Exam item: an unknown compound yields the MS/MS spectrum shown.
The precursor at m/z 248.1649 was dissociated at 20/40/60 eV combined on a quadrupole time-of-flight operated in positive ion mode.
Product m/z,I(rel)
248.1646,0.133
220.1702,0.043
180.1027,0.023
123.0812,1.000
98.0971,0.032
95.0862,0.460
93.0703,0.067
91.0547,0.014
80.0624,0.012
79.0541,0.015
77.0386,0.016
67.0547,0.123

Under [M+H-NH3]+, neutral M equals 248.1649 + 16.0193 = 264.1842 Da.
Filtering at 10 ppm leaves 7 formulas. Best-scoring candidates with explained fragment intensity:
C8H24N8S -1.1 ppm, 41%
C15H24N2O2 +1.5 ppm, 100%
C12H25FN2O3 -2.8 ppm, 37%
C8H21FN8O +7.3 ppm, 98%
Result: C15H24N2O2 (+1.5 ppm, RDBE 5). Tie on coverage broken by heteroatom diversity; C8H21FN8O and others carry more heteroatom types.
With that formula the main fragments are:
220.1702 C14H22NO+, loss of carbon monoxide (CO)
123.0812 C8H11O+, loss of C7H11NO
98.0971 C6H12N+, loss of C9H10O2
95.0862 C7H11+, loss of C8H11NO2
93.0703 C7H9+, loss of C8H13NO2
67.0547 C5H7+, loss of C10H15NO2
Portions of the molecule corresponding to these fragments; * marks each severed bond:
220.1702 *CN(C(=O)C1=CCCCCC1)C1CCCC1
123.0812 *C(=O)C1=CCCCCC1
98.0971 *CN(*)C1CCCC1
95.0862 *C1=CCCCCC1
Final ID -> NC(=O)CN(C(=O)C1=CCCCCC1)C1CCCC1 | C15H24N2O2
